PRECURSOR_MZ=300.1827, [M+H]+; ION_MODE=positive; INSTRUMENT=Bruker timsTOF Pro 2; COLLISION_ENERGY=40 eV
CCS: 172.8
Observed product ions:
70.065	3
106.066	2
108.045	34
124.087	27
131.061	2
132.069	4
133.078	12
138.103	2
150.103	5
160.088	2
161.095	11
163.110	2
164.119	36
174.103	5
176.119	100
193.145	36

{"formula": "C16H21N5O", "groups": "amide, aniline nitrogen, pyrrolidine", "smiles": "Cc1c[nH]cc1C(=O)N1CCCC1c1ccc(N(C)C)nn1"}
